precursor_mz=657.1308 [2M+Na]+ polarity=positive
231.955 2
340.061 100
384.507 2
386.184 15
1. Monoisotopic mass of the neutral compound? 317.0722
2. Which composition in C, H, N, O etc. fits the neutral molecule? C16H15NO4S
3. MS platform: Bruker timsTOF Pro 2
4. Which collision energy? 40 eV
5. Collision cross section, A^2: 233.8
